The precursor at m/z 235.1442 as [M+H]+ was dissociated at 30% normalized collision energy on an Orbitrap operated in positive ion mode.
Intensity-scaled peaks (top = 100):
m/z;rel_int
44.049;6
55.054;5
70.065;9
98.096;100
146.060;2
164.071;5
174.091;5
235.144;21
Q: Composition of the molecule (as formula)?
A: C13H18N2O2
Q: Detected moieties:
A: carboxylic acid, tertiary amine, aniline nitrogen, benzene ring, piperidine
Q: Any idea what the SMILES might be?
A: CN1CCC(Nc2ccccc2C(=O)O)CC1
